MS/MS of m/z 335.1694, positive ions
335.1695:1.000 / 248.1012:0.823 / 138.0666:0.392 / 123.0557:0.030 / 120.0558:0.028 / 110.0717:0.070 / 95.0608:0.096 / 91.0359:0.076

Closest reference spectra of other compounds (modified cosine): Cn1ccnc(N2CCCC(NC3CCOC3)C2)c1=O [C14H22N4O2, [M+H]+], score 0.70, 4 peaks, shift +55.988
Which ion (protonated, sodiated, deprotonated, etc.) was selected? [M+H]+
What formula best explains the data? C14H21F3N4O2
Exercise: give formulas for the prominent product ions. 248.1012 C10H13F3N3O+, 138.0666 C6H8N3O+, 110.0717 C5H8N3+, 95.0608 C5H7N2+, 91.0359 C4H5F2+
Candidate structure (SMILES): Cn1cc(CN2CCC(O)C2)c(C(=O)NC(C)(C)C(F)(F)F)n1
Instrument: Bruker timsTOF Pro 2
CE: stepped 20/40/60 eV
CCS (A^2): 177.0
